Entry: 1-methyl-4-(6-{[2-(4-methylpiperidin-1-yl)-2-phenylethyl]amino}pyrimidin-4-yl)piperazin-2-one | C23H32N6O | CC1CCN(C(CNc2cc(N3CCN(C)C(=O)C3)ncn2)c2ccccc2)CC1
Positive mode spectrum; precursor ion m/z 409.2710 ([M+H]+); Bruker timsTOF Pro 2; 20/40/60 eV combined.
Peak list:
225.1143 <0.09> <C13H13N4+>
239.1298 <0.15> <C14H15N4+>
253.1325 <0.04>
282.1713 <0.03> <C16H20N5+>
310.1678 <1.00> <C17H20N5O+>
409.2718 <0.18> <C23H33N6O+>
